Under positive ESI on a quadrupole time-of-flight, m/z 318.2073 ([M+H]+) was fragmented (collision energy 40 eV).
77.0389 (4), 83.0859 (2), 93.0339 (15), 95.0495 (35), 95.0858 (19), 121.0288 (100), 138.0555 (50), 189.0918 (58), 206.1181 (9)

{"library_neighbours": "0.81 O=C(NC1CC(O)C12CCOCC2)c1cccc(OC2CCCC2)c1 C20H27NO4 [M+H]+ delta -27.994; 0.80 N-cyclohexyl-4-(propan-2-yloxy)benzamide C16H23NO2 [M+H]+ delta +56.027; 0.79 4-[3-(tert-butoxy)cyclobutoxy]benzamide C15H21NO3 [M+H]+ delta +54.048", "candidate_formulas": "C16H28FNO4 (-0.7 ppm), C19H27NO3 (+2.9 ppm), C13H28N5O2P (+6.2 ppm), C14H25F2N5O (-8.5 ppm); 12 CHNOPSFCl formulas within 10 ppm", "formula": "C19H27NO3", "smiles": "C1CC(NC(=O)c2cccc(OC3CCCC3)c2)CC(C)(C)O1"}
